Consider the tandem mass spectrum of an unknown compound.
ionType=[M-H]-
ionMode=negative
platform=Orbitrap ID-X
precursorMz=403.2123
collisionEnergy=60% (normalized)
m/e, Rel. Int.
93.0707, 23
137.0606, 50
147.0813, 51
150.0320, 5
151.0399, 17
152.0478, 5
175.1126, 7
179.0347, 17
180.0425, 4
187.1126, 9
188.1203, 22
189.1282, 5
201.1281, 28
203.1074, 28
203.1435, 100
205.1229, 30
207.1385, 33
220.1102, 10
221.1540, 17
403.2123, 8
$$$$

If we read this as [M-H]-, the neutral should be 403.2123 + 1.0073 = 404.2196 Da.
Against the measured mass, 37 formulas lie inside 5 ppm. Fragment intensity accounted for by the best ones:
C21H34F2O3S -0.2 ppm, 100%
C23H32O6 -0.8 ppm, 100%
C17H33N4O5P +1.8 ppm, 100%
Parsimony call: C23H32O6 (-0.8 ppm, RDBE 8) beats C21H34F2O3S, which covers the fragments equally but needs more heteroatom kinds.
Annotated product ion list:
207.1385 C13H19O2-, loss of C10H12O4
205.1229 C13H17O2-, loss of C10H14O4
203.1435 C14H19O-, loss of C9H12O5
147.0813 C10H11O-, loss of C13H20O5
137.0606 C8H9O2-, loss of C15H22O4
Biosynthetic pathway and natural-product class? Terpenoids / Sesquiterpenoids / Drimane sesquiterpenoids
What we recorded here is Ustusoic acid A, with formula C23H32O6 and SMILES CC=CC=CC=CC(=O)OC1C=C(CO)C(O)(C(=O)O)C2(C)CCCC(C)(C)C12.
Isomers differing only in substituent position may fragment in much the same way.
